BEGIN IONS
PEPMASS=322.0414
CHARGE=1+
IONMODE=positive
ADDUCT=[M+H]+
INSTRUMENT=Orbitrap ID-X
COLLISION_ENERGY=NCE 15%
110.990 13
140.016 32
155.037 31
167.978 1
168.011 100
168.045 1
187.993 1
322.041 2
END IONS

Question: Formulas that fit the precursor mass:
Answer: C12H6ClF2N7 (0.0 ppm), C14H12ClN3O2S (+0.8 ppm), C10H13FN3O4PS (-2.2 ppm), C11H10ClF6NO (-4.3 ppm); 43 CHNOPSFCl formulas within 5 ppm
Question: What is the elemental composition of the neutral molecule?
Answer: C14H12ClN3O2S
Question: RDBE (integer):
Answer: 10
Question: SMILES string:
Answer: O=C(CNC(=O)c1cccs1)NN=Cc1cccc(Cl)c1
